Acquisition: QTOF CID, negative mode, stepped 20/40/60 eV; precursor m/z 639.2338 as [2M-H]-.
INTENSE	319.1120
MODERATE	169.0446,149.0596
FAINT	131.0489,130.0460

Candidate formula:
C16H20N2O3S
2D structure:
c1sc(C(C)C)nc1C(=O)NC(CO)Cc1ccc(O)cc1
